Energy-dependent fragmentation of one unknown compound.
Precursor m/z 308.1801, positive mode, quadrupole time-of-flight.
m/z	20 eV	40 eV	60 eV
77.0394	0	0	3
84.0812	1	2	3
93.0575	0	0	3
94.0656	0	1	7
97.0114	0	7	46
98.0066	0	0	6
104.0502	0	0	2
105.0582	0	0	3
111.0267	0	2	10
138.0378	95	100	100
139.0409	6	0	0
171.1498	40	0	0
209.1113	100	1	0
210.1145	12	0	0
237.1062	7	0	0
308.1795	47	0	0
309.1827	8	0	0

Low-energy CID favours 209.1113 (C11H17N2S+), whereas high-energy CID favours 138.0378 (C7H8NS+).
Q: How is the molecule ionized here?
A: [M+H]+
Q: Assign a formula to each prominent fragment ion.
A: 209.1113 C11H17N2S+; 171.1498 C9H19N2O+; 138.0378 C7H8NS+
Q: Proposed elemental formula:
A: C16H25N3OS
Q: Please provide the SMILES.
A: CC(C)C(NCc1nc2c(s1)CCC2)C(=O)N1CCCC1
